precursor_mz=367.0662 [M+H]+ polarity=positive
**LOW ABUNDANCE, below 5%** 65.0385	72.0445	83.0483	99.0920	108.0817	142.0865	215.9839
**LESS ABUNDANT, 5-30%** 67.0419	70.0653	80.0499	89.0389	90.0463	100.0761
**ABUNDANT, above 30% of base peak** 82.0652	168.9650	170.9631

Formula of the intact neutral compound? C16H19BrN2O3. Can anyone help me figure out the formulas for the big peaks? 168.9650 C7H6Br+; 90.0463 C7H6+; 82.0652 C5H8N+; 70.0653 C4H8N+; 67.0419 C4H5N+. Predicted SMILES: CC1OC2(CCN(C(=O)Cc3ccc(Br)cc3)CC2)NC1=O. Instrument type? Bruker timsTOF Pro 2. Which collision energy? 60 eV. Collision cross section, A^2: 183.9.
